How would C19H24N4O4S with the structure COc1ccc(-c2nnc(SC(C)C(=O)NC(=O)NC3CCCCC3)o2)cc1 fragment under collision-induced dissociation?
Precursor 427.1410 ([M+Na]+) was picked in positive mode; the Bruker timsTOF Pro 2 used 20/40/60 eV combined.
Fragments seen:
picco 328.036 int. 100 (C13H11N3NaO4S+);
picco 427.141 int. 61 (C19H24N4NaO4S+);
picco 302.059 int. 14 (C14H12N3O3S+);
picco 135.045 int. 11;
picco 285.031 int. 9 (C12H10N2NaO3S+);
picco 203.082 int. 8;
picco 330.034 int. 6;
picco 294.090 int. 5
CCS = 211.9
